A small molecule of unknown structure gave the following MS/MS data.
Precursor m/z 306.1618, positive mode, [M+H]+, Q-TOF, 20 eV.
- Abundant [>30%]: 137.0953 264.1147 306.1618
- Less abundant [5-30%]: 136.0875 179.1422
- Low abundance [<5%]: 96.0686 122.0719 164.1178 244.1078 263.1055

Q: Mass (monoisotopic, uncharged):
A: 305.1540
Q: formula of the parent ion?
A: C16H21FN3O2+
Q: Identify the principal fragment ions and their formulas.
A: 264.1147 C13H15FN3O2+; 244.1078 C13H14N3O2+; 137.0953 C9H13O+
Q: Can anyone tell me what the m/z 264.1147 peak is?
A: C13H15FN3O2+
Q: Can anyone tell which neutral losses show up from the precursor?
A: C3H6 (propene) to 264.1147
Q: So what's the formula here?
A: C16H20FN3O2
Q: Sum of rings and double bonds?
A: 8
Q: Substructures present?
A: benzene ring, aryl fluoride
Q: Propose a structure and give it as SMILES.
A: CC(C)Oc1cc(F)ccc1OCc1nnc(C2CC2)n1C
Q: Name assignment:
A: 3-cyclopropyl-5-{[4-fluoro-2-(propan-2-yloxy)phenoxy]methyl}-4-methyl-4H-1,2,4-triazole
